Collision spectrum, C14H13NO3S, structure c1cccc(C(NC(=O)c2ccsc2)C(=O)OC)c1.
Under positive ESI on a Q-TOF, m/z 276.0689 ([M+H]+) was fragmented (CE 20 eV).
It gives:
110.9904 100 C5H3OS+
121.0652 10 C8H9O+
149.0605 16 C9H9O2+
216.0483 29 C12H10NOS+
